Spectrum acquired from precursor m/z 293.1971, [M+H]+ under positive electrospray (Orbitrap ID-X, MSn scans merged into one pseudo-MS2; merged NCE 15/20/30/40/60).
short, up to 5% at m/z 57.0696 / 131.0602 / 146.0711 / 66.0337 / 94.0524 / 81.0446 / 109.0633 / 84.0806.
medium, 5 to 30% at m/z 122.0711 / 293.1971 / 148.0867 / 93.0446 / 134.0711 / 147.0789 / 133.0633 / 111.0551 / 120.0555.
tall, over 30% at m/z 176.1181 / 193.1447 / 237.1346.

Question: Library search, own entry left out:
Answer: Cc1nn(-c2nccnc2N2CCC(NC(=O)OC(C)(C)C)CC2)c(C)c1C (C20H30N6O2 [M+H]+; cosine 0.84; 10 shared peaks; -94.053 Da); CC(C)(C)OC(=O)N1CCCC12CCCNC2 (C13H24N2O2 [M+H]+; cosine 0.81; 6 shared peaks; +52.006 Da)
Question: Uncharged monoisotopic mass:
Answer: 292.1899
Question: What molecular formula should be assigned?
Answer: C15H24N4O2
Question: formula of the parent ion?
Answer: C15H25N4O2+
Question: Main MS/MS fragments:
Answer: 237.1346 C11H17N4O2+; 193.1447 C10H17N4+; 176.1181 C10H14N3+; 148.0867 C8H10N3+; 147.0789 C8H9N3+; 134.0711 C7H8N3+; 122.0711 C6H8N3+; 93.0446 C5H5N2+
Question: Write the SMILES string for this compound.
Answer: C(=O)(NC1CCCN(c2ncccc2N)C1)OC(C)(C)C
